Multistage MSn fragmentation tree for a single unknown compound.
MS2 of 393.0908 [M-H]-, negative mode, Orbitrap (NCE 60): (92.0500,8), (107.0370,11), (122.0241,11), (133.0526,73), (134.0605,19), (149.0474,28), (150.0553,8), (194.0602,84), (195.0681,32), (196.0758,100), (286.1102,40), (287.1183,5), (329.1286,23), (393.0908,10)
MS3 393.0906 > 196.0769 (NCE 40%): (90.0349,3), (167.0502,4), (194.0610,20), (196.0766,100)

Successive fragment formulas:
C21H17N2O4S- -(C8H7NO3S)-> C13H10NO-
Molecular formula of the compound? C21H18N2O4S
Canonical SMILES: CC(=O)Nc1ccc(S(=O)(=O)Nc2ccc(C(=O)c3ccccc3)cc2)cc1
